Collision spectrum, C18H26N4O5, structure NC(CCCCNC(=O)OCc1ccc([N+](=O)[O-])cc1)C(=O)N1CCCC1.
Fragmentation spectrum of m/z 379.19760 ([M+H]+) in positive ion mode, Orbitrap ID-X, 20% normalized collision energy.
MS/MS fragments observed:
INTENSE (30-100%): [226.15543 [C11H20N3O2+] / 72.08079 [C4H10N+]]
MODERATE (5-30%): [379.19775 [C18H27N4O5+] / 280.12973 [C13H18N3O4+] / 219.11327 [C12H15N2O2+] / 84.08080 [C5H10N+] / 263.10284 [C13H15N2O4+] / 209.12869 [C11H17N2O2+]]
FAINT (0-5%): [127.08659 [C6H11N2O+] / 136.03957 [C7H6NO2+] / 155.08165 [C7H11N2O2+]]
